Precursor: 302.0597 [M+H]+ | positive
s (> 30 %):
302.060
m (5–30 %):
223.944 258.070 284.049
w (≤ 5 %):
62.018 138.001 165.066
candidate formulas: C9H14F2NO6P (-0.9 ppm), C14H11N3O3S (+1.0 ppm), C22H7NO (-1.1 ppm), C11H15ClF3NOS (+3.1 ppm); 28 CHNOPSFCl formulas within 5 ppm
formula: C14H11N3O3S
fragments: 284.049 C14H10N3O2S+; 258.070 C13H12N3OS+
groups: carboxylic acid; methoxy; benzene ring; pyridine; imidazole
smiles: COc1ccc2nc(Sc3ncccc3C(=O)O)[nH]c2c1
instrument: Orbitrap ID-X
collision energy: NCE 20
